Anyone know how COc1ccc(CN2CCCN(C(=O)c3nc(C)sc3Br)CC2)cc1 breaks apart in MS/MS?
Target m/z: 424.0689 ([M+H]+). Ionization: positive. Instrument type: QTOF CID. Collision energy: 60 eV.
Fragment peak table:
{77.038, 7}
{78.046, 4}
{91.054, 7}
{121.065, 100}
CCS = 188.4
